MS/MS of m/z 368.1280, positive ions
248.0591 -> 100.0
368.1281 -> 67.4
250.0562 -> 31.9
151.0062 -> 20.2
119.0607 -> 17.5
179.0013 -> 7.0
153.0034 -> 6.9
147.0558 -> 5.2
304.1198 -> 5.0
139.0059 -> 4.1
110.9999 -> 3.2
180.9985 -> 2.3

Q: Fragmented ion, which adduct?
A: [M+H]+
Q: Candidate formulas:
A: C19H18ClN5O (+2.0 ppm), C22H16F3NO (+6.3 ppm), C12H23ClN5O4P (+8.5 ppm); 101 CHNOPSFCl formulas within 10 ppm
Q: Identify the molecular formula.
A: C19H18ClN5O
Q: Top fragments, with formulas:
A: 304.1198 C17H14N5O+; 248.0591 C12H11ClN3O+; 147.0558 C8H7N2O+; 119.0607 C7H7N2+; 110.9999 C6H4Cl+
Q: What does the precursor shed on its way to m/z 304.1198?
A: C2H5Cl
Q: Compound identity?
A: 1-(2-chlorophenyl)-5-propyl-3-{1H,2H,3H-pyrrolo[3,2-c]pyridine-1-carbonyl}-1H-1,2,4-triazole
Q: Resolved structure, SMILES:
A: CCCc1nc(C(=O)N2CCc3cnccc32)nn1-c1ccccc1Cl
Q: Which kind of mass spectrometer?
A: Bruker timsTOF Pro 2
Q: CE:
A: 40 eV
Q: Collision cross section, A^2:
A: 193.8
